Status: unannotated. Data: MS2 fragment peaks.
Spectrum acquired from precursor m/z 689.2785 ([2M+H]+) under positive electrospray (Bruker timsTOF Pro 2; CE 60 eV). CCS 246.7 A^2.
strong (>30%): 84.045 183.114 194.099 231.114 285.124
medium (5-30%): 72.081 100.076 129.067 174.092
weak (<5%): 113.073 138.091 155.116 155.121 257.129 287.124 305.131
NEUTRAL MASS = 344.1348
PRECURSOR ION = C32H39F6N4O6+
FRAGMENTS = 285.124 C16H17N2O3+, 257.129 C15H17N2O2+, 129.067 C5H9N2O2+, 100.076 C5H10NO+, 84.045 C4H6NO+, 72.081 C4H10N+
FORMULA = C16H19F3N2O3
RDBE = 7
GROUPS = amide, lactam, benzene ring, trifluoromethyl
SMILES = C1CC(=O)NC1C(=O)NCC(CC)Oc1ccccc1C(F)(F)F
